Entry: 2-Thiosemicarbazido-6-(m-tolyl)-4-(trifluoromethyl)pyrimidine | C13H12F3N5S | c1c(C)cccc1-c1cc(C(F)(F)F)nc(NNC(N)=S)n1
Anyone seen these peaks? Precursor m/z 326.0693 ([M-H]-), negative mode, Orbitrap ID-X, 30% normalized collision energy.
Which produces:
72.986:100[CHN2S-] 267.086:82[C12H10F3N4-] 57.975:81[CNS-] 292.082:21 326.070:17[C13H11F3N5S-] 252.075:15[C12H9F3N3-] 277.071:14 309.043:7[C13H8F3N4S-]
